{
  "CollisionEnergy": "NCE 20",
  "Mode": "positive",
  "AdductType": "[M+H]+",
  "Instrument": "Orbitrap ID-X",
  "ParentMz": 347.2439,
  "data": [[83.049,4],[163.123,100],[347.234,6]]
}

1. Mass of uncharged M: 346.2369
2. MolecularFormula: C19H30N4O2
3. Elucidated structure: Cn1cc(CN2CCN(C(=O)C3CCCO3)CC2)c(C2CCCC2)n1
